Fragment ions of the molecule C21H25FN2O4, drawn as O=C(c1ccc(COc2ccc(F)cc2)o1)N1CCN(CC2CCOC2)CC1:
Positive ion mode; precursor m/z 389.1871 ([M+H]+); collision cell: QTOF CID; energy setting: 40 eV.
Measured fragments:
strong (>30%): 151.063 235.121 278.163
medium (5-30%): 99.092 177.080 192.103 206.106 207.114
CCS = 185.6
